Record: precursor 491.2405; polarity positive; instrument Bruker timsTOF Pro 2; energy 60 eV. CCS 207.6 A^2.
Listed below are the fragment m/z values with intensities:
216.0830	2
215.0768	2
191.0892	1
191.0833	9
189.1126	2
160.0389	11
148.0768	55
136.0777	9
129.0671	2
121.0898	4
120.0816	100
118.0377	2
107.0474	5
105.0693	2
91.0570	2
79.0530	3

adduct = [2M+H]+
formula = C13H15N3O2
fragments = 191.0833 C10H11N2O2+; 148.0768 C9H10NO+; 136.0777 C8H10NO+; 121.0898 C8H11N+; 120.0816 C8H10N+
rdbe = 8
smiles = C#CCNC(=O)NCc1ccc(C(=O)NC)cc1
